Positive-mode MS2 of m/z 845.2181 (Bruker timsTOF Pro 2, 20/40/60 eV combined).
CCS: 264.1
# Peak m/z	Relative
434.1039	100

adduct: [2M+Na]+
neutral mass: 411.1140
formula: C22H21NO5S
